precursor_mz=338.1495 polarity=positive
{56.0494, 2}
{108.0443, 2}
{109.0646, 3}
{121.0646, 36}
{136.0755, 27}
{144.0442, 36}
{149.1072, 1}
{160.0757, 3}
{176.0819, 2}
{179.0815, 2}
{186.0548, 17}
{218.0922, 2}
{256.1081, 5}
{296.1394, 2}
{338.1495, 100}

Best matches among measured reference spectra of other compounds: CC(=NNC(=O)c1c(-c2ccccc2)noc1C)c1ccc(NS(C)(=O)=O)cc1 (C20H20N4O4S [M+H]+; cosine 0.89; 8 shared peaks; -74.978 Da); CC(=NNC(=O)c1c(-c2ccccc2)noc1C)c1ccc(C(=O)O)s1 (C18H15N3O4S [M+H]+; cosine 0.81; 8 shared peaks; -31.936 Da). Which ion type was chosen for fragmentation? [M+H]+. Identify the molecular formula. C19H19N3O3. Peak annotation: 256.1081 C14H14N3O2+; 186.0548 C11H8NO2+; 160.0757 C10H10NO+; 144.0442 C9H6NO+; 136.0755 C8H10NO+; 121.0646 C8H9O+. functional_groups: amide, benzene ring, furan. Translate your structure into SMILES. CCC(=NNC(=O)c1c(-c2ccccc2)noc1C)c1ccc(C)o1. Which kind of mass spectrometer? Orbitrap ID-X. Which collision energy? 20% (normalized).
